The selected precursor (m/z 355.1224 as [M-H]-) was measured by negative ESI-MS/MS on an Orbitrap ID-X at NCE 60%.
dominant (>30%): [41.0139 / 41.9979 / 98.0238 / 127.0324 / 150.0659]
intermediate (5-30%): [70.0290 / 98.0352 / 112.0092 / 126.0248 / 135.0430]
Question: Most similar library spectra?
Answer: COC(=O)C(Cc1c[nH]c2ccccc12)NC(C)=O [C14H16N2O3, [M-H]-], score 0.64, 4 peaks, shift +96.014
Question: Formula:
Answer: C18H20N4O2S
Question: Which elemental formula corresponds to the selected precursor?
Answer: C18H19N4O2S-
Question: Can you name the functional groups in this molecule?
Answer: amide; benzene ring; indole; thiazole
Question: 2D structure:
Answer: CC(=O)NC(Cc1c[nH]c2ccccc12)C(=O)Nc1nc(C)c(C)s1
